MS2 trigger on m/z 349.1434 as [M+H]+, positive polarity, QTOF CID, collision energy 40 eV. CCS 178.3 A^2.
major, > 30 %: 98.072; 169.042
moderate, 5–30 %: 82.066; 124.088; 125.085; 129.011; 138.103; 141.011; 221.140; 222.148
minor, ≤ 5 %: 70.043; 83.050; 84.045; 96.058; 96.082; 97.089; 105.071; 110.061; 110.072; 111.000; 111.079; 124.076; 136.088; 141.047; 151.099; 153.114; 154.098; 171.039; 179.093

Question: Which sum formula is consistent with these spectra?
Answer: C17H21ClN4O2
Question: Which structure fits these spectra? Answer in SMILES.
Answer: Cc1nc(C)n(C2CN(C(=O)C(C)(C)Oc3cccc(Cl)c3)C2)n1
